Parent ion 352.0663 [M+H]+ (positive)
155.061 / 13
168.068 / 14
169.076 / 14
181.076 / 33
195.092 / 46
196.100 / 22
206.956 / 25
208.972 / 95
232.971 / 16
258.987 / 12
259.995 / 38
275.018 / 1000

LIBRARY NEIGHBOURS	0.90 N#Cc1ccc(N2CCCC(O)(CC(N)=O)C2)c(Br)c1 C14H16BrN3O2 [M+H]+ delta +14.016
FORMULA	C15H18BrN3O2
PRECURSOR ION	C15H19BrN3O2+
FRAGMENTS	275.018 C13H12BrN2+, 259.995 C12H9BrN2+, 208.972 C8H6BrN2+, 195.092 C13H11N2+, 181.076 C12H9N2+
SMILES	CNC(=O)CC1(O)CCCN(c2ccc(C#N)cc2Br)C1
INSTRUMENT	Bruker timsTOF Pro 2
COLLISION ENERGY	40 eV
CCS	172.5
